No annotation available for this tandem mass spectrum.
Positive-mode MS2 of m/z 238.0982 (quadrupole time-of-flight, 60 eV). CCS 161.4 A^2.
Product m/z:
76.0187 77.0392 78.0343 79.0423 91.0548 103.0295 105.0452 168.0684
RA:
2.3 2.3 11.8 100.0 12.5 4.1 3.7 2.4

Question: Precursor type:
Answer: [M+H]+
Question: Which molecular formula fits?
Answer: C14H11N3O
Question: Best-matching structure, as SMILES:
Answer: Cc1ccc(-c2noc(-c3cccnc3)n2)cc1
